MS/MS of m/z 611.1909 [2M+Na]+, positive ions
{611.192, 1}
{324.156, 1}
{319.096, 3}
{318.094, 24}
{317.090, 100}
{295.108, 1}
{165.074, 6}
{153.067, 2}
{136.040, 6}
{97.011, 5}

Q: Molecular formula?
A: C17H14N2O3
Q: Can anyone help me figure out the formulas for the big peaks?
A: 317.090 C17H14N2NaO3+, 136.040 C7H6NO2+
Q: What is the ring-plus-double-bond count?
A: 12
Q: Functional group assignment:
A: ester, amide, methoxy, benzene ring, indole
Q: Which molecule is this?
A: methyl 3-[(1H-indol-4-yl)carbamoyl]benzoate
Q: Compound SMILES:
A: c12cc[nH]c1cccc2NC(=O)c1cccc(C(=O)OC)c1
Q: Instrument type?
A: Bruker timsTOF Pro 2
Q: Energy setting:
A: stepped 20/40/60 eV
Q: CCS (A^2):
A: 241.8
